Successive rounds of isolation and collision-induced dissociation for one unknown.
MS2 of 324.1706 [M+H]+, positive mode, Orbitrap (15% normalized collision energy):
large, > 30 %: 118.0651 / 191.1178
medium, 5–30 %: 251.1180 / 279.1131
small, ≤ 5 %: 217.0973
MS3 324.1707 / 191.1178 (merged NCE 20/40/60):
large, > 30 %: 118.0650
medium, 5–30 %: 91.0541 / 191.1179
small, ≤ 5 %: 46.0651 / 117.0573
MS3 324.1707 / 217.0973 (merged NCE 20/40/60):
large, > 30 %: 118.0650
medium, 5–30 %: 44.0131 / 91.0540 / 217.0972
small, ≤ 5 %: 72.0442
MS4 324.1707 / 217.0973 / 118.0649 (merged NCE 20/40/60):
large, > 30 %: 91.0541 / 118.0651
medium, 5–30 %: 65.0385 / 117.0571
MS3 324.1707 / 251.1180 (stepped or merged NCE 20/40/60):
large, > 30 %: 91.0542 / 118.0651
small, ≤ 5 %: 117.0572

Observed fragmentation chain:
C19H22N3O2+, minus C8H7NO gives C11H15N2O+
C19H22N3O2+, minus C7H9N gives C12H13N2O2+, minus C4H5NO2 gives C8H8N+
C19H22N3O2+, minus C3H7NO gives C16H15N2O+
Formula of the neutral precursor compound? C19H21N3O2
Propose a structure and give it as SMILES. CCNC(=O)C1Cc2ccccc2N1C(=O)NCc1ccccc1
